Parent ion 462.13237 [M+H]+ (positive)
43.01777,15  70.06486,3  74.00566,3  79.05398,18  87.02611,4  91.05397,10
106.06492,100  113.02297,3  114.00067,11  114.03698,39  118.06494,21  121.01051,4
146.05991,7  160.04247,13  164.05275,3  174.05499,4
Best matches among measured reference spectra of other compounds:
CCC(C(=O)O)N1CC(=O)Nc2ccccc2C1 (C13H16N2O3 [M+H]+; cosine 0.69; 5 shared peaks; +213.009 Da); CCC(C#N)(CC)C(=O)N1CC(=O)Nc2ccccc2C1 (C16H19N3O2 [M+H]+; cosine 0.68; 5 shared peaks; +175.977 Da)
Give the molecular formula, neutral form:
C21H23N3O7S
Identify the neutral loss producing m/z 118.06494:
C13H16N2O7S
Which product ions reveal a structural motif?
91.05397 = benzyl/tropylium
How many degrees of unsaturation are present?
12
What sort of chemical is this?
Lactams / Beta lactams
What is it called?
Lenampicillin
Report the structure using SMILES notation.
Cc1oc(=O)oc1COC(=O)C1N2C(=O)C(NC(=O)C(N)c3ccccc3)C2SC1(C)C
Instrument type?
Orbitrap ID-X
CE:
NCE 60%
